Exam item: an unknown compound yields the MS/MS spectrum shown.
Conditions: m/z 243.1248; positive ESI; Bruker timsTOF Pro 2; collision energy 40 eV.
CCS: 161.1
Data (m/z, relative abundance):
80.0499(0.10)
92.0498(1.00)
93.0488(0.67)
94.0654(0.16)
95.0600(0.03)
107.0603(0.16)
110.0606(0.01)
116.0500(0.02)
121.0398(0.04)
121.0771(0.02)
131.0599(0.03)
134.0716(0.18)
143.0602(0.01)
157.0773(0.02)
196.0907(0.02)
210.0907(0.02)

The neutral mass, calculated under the [M+H]+ assumption, is 243.1248 - 1.0073 = 242.1175 Da.
13 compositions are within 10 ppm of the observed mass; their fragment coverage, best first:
C13H14N4O +3.1 ppm, 72%
C10H15FN4O2 -1.6 ppm, 71%
C11H19N2O2P -3.7 ppm, 70%
Result: C13H14N4O (+3.1 ppm, RDBE 9). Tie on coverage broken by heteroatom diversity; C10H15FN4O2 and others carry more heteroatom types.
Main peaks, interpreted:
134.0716 C7H8N3+, loss of C6H7NO
121.0398 C6H5N2O+, loss of C7H10N2
107.0603 C6H7N2+, loss of C7H8N2O
94.0654 C6H8N+, loss of C7H7N3O
92.0498 C6H6N+, loss of C7H9N3O
80.0499 C5H6N+, loss of C8H9N3O
Q: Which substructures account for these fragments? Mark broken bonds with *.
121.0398 *C(=O)c1cnc(C)cn1
107.0603 *N(*)Cc1cccnc1
94.0654 *Cc1cccnc1
92.0498 *Cc1cccnc1
The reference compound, Cc1cnc(C(=O)N(C)Cc2cccnc2)cn1, has the formula C13H14N4O.
